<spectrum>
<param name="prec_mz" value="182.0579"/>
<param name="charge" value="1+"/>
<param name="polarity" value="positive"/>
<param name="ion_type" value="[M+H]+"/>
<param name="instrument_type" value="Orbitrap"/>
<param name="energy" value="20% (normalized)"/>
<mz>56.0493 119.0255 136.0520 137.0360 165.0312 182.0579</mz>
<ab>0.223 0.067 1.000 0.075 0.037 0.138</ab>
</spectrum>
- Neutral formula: C5H12NO4P
- Identified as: Phosphinothricin
- SMILES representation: CP(=O)(O)CCC(N)C(=O)O
